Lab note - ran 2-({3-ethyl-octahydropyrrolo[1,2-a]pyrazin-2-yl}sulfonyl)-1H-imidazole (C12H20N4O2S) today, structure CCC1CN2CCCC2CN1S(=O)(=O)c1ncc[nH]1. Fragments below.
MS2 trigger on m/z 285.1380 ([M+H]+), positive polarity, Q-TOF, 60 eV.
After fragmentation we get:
82.0657 16 C5H8N+
84.0817 100 C5H10N+
96.0813 22 C6H10N+
110.0966 6 C7H12N+
124.1000 4 C7H12N2+
124.1132 8 C8H14N+
125.1079 7 C7H13N2+
138.1279 4 C9H16N+
Ion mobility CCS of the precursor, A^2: 157.7
